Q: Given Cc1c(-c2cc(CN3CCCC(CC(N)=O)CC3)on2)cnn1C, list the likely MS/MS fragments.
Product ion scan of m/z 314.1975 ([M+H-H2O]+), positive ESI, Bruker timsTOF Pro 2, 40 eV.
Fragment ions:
strong (>30%): 95.061 [C5H7N2+]
medium (5-30%): 200.094 201.116 228.126 [C12H14N5+] 259.167 [C15H21N3O+]
Collision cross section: 180.3
